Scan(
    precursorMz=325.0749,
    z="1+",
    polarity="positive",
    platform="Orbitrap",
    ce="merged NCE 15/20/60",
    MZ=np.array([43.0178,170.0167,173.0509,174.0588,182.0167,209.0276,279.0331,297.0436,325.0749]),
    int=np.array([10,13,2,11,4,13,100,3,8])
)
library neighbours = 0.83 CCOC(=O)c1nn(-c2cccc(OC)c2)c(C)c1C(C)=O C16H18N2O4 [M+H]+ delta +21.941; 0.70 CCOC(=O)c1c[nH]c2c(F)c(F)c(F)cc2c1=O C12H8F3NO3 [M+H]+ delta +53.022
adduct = [M+H]+
neutral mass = 324.0677
formula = C15H14ClFN2O3
fragments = 297.0436 C13H11ClFN2O3+, 279.0331 C13H9ClFN2O2+, 209.0276 C10H7ClFN2+, 174.0588 C10H7FN2+, 43.0178 C2H3O+
smiles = n1(-c2ccc(F)cc2Cl)nc(C(=O)OCC)c(C(C)=O)c1C
